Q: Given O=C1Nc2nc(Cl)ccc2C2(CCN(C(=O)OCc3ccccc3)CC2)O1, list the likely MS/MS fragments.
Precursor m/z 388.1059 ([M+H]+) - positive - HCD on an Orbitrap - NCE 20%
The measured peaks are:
+++ [>30%]: 91.0544 [C7H7+]. ++ [5-30%]: 46.0652	310.0803	252.0541 [C11H11ClN3O2+].
